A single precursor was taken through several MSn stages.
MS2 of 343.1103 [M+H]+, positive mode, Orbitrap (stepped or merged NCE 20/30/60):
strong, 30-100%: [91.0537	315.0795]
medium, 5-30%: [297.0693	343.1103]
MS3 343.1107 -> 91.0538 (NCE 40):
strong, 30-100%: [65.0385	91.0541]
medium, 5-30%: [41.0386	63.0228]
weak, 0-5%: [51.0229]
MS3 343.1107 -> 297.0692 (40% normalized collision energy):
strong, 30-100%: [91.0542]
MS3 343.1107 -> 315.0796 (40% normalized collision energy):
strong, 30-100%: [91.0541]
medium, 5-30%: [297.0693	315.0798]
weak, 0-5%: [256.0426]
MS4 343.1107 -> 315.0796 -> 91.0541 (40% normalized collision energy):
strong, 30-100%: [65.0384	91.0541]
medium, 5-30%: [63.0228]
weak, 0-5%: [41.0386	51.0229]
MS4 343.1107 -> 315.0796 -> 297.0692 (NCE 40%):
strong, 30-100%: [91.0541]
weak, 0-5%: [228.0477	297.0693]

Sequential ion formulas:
C18H19N2O3S+ -(C11H12N2O3S)-> C7H7+
C18H19N2O3S+ -(C2H6O)-> C16H13N2O2S+
C18H19N2O3S+ -(C2H4)-> C16H15N2O3S+ -(C9H8N2O3S)-> C7H7+
C18H19N2O3S+ -(C2H4)-> C16H15N2O3S+ -(H2O)-> C16H13N2O2S+
- Elemental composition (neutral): C18H18N2O3S
- Compound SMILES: CCOC(=O)c1sc(C)c2c(=O)n(Cc3ccccc3)c(C)nc12
- Name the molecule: ethyl 3-benzyl-2,5-dimethyl-4-oxo-3,4-dihydrothieno[3,4-d]pyrimidine-7-carboxylate
